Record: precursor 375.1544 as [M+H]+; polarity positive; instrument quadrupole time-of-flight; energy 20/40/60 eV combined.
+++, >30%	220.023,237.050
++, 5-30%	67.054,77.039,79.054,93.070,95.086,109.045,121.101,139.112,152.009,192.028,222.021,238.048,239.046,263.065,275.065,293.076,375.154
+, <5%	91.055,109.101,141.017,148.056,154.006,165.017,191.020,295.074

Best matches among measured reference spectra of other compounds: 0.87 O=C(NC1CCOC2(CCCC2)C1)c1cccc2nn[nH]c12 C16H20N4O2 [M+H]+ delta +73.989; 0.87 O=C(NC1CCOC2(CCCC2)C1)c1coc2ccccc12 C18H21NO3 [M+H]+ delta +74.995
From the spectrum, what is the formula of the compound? C20H23FN2O2S
Do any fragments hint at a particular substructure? 109.045 = fluorobenzyl, 77.039 = phenyl
Any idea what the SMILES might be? O=C(NC1CCOC2(CCCC2)C1)c1csc(Cc2ccccc2F)n1
